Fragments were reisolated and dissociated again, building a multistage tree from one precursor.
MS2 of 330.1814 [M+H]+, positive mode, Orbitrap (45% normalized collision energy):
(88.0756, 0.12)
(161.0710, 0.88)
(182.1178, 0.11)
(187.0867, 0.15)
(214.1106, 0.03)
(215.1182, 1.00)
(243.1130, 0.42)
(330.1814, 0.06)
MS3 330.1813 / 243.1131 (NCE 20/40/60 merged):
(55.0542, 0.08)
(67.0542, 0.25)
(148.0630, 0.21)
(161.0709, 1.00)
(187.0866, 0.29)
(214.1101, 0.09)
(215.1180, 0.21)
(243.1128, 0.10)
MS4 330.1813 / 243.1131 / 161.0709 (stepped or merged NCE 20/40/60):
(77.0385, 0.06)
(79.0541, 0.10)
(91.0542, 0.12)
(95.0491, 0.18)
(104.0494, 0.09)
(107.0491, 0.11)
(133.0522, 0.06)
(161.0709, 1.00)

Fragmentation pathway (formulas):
C18H24N3O3+, minus C4H9NO gives C14H15N2O2+, minus C5H6O gives C9H9N2O+
Q: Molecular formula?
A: C18H23N3O3
Q: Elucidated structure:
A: Cc1ccc2oc(N3CCC(C(=O)N4CCOCC4)CC3)nc2c1
